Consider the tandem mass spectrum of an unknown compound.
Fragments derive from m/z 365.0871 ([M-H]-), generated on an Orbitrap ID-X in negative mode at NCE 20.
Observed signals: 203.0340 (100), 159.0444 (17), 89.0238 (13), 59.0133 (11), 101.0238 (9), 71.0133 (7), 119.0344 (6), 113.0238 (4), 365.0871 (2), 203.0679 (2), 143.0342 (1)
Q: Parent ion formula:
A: C17H17O9-
Q: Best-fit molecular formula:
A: C17H18O9
Q: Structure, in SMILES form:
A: O=C(O)C=Cc1ccc2occc2c1OC1OC(CO)C(O)C(O)C1O
Q: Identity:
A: Isopsoralenoside
